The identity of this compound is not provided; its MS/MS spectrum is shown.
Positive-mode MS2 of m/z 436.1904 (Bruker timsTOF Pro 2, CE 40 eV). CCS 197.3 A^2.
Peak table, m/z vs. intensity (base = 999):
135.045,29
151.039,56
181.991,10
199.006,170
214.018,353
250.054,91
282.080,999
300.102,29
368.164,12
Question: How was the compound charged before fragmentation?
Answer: [M+H]+
Question: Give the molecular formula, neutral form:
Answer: C21H29N3O5S
Question: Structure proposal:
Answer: COc1ccc(C(=O)N2CCN(C(=O)C3CC3)CC2)cc1S(=O)(=O)NC1CCCC1
